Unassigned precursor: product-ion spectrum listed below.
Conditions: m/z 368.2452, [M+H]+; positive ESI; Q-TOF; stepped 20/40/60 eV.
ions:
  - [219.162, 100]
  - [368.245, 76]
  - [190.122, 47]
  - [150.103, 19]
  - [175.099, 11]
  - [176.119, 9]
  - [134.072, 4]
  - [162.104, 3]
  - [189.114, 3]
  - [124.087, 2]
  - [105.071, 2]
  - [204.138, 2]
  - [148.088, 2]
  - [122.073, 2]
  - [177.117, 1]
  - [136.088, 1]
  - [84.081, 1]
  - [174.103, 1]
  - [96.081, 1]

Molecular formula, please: C21H29N5O. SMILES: Cc1ccccc1CNC(=O)C(C)N1CCN(c2cc(C3CC3)n[nH]2)CC1.
